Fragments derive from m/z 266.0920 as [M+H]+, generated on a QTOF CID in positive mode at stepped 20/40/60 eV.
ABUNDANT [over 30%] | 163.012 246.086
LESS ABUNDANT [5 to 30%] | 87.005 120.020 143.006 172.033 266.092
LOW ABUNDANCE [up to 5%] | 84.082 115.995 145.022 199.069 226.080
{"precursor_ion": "C10H12F4N3O+", "fragments": "246.086 C10H11F3N3O+, 163.012 C5H2F3N2O+, 120.020 C5H2N3O+", "diagnostic_ions": "84.082 = tetrahydropyridinium (piperidine type)", "formula": "C10H11F4N3O", "smiles": "O=C(c1[nH]ncc1C(F)(F)F)N1CCC(F)CC1", "name": "4-fluoro-1-[4-(trifluoromethyl)-1H-pyrazole-5-carbonyl]piperidine"}
